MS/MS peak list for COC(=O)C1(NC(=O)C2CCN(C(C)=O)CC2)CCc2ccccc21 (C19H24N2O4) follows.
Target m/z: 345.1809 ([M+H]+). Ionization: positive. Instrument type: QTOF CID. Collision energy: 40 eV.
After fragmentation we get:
over 30%: [112.076 [C6H10NO+] 115.055 [C9H7+]]
5 to 30%: [84.081 [C5H10N+] 117.070 [C9H9+] 126.092 [C7H12NO+] 132.081 [C9H10N+]]
up to 5%: [129.103 [C6H13N2O+] 131.086 [C10H11+] 143.049 [C10H7O+] 147.081 [C10H11O+] 154.087 [C8H12NO2+] 171.113 [C8H15N2O2+] 175.076 [C11H11O2+]]
CCS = 178.2
